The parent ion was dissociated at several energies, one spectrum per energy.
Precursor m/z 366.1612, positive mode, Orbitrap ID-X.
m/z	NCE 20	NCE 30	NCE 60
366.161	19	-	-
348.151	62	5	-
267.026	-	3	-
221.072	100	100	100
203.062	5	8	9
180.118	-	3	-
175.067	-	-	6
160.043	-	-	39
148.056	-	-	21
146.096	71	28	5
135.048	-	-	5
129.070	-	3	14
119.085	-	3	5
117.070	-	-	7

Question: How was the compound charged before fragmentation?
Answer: [M+H]+
Question: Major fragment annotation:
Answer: 348.151 C21H19FN3O+; 160.043 C9H5FN2+; 146.096 C10H12N+; 129.070 C10H9+
Question: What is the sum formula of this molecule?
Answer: C21H20FN3O2
Question: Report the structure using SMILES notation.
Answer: Cc1cc(F)ccc1-n1ccc(C(=O)N2CCc3ccccc3C2CO)n1
